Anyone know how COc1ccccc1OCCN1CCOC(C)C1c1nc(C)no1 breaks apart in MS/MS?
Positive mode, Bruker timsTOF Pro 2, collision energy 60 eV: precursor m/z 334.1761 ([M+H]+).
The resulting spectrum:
MAJOR: 99.0687 98.0609 77.0399 126.0921 121.0292 84.0451 112.0764 95.0498 122.0363
MODERATE: 91.0548 93.0347 84.0816 136.0523 68.0505 82.0655 93.0705
